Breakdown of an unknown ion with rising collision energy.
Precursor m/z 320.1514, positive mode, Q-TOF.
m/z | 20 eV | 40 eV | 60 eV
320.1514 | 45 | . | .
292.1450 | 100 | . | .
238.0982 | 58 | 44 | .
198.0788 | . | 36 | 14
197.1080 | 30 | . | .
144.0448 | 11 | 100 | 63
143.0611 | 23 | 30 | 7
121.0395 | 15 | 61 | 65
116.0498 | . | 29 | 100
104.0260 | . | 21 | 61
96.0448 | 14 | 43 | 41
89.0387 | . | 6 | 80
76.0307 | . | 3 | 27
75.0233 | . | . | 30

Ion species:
[M+H]+
Annotate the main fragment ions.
197.1080 C13H13N2+, 144.0448 C9H6NO+, 143.0611 C9H7N2+, 121.0395 C6H5N2O+, 116.0498 C8H6N+, 96.0448 C5H6NO+, 89.0387 C7H5+, 76.0307 C6H4+
Q: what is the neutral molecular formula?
C18H17N5O
Structure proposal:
O=C(c1ccc(-n2ccnn2)cc1)N(CC1CC1)c1cccnc1
Title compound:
N-(cyclopropylmethyl)-N-(pyridin-3-yl)-4-(1H-1,2,3-triazol-1-yl)benzamide
